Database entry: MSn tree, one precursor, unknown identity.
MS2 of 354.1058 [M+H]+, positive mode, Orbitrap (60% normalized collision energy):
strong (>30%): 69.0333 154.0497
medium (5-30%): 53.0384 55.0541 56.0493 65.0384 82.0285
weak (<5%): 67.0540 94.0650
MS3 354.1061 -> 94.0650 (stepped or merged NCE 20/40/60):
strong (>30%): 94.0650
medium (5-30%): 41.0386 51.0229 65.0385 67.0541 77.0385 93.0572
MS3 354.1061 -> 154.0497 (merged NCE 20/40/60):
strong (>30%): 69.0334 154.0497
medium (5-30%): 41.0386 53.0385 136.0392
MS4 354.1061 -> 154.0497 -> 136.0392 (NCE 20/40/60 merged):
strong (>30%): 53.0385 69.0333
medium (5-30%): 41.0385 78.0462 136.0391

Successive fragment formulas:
C16H15F3N3O3+ -(C10H7F3N2O3)-> C6H8N+
- Top-ranked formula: C16H14F3N3O3
- Elucidated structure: c1cc(OC2CN(C(=O)c3cc(C4CC4)on3)C2)cc(C(F)(F)F)n1
